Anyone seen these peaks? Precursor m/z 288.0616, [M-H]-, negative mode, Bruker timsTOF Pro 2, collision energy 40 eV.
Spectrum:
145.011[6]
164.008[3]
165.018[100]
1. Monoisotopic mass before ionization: 289.0685
2. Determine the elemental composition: C14H12FN3OS
3. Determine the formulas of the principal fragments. 165.018 C9H6FS-, 145.011 C9H5S-
4. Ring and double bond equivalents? 10
5. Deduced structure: Cc1c(C(=O)NCc2ncc[nH]2)sc2cccc(F)c12
